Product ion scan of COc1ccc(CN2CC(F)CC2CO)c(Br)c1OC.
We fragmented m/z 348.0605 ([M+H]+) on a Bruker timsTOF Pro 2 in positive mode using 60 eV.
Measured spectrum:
77.0397 37
90.0468 24
105.0346 67
107.0500 99
135.0446 100
168.9652 24
184.9605 69
228.9867 48
